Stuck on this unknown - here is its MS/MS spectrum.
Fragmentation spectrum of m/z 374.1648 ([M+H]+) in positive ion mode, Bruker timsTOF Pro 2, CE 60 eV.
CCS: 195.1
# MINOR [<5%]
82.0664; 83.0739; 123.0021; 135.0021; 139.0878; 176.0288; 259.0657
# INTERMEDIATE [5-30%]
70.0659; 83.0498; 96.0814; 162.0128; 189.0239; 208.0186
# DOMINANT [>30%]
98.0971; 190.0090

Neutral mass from [M+H]+: 374.1648 - 1.0073 = 373.1575 Da.
Formula: C18H23N5O2S, +0.7 ppm, RDBE 10 (one of 74 candidates at 10 ppm).
Assign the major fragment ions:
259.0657 C12H11N4OS+, loss of C6H13NO
189.0239 C8H5N4S+, loss of C10H19NO2
162.0128 C7H4N3S+, loss of C11H20N2O2
135.0021 C6H3N2S+, loss of C12H21N3O2
98.0971 C6H12N+, loss of C12H12N4O2S
96.0814 C6H10N+, loss of C12H14N4O2S
83.0498 C5H7O+, loss of C13H17N5OS
70.0659 C4H8N+, loss of C14H16N4O2S
Substructures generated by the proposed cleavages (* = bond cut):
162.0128 *c1csc(-c2cnccn2)n1
98.0971 *CN1CCC(*)CC1
96.0814 *CN1CCC(*)CC1
83.0498 *CC1CCOC1
The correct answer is N-{1-[(oxolan-3-yl)methyl]piperidin-4-yl}-2-(pyrazin-2-yl)-1,3-thiazole-4-carboxamide, C18H23N5O2S, SMILES O=C(NC1CCN(CC2CCOC2)CC1)c1csc(-c2cnccn2)n1.
This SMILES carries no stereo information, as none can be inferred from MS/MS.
